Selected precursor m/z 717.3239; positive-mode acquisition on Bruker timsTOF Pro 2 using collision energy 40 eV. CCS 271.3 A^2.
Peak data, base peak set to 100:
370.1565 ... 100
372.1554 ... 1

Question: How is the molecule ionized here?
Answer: [2M+Na]+
Question: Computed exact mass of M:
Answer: 347.1667
Question: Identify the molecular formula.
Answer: C18H25N3O2S
Question: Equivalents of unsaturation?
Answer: 8
